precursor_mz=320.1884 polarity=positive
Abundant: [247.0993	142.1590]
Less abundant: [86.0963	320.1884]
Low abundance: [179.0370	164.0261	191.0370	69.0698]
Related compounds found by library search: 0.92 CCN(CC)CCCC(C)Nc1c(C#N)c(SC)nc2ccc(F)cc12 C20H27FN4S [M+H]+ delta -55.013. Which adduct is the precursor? [M+H]+. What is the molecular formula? C18H26ClN3. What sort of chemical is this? Organoheterocyclic compounds > Quinolines and derivatives > Aminoquinolines and derivatives. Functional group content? tertiary amine, benzene ring, pyridine, aryl chloride. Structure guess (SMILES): CCN(CC)CCCC(C)Nc1ccnc2cc(Cl)ccc12. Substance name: Chloroquine. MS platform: Orbitrap ID-X. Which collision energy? NCE 30.
